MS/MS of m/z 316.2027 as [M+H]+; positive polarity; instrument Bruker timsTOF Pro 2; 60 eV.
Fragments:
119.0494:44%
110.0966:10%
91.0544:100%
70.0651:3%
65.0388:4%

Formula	C18H25N3O2
Smiles	N1(C(=O)c2ccccc2C)CCC(N2CCCC2C(N)=O)CC1
